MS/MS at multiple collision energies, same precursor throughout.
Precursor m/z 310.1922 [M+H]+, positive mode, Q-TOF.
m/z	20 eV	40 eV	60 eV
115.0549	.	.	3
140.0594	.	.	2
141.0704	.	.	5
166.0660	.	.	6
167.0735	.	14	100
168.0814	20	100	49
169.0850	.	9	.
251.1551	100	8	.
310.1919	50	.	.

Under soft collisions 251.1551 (C17H19N2+) leads; under hard collisions 167.0735 (C12H9N+) leads.
Question: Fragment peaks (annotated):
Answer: 251.1551 C17H19N2+, 168.0814 C12H10N+, 167.0735 C12H9N+
Question: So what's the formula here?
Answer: C19H23N3O
Question: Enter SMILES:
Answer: c1(CN2CCCCC2C(=O)NC)cccc(-c2ccccn2)c1
